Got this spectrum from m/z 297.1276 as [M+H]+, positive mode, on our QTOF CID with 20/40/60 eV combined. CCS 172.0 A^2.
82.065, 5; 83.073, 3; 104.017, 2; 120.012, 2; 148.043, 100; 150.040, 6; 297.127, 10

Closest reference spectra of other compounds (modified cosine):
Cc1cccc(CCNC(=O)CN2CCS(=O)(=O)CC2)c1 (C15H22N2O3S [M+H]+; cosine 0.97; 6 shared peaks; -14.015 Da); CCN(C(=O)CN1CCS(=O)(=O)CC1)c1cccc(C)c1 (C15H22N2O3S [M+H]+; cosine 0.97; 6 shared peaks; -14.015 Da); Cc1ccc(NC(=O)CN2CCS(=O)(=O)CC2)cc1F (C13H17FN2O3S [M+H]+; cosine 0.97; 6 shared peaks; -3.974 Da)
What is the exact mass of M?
296.1195
Candidate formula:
C14H20N2O3S
Exercise: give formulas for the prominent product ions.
148.043 C5H10NO2S+, 82.065 C5H8N+
Total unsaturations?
6
What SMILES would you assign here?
S1(=O)(=O)CCN(CC(=O)Nc2c(C)cccc2C)CC1
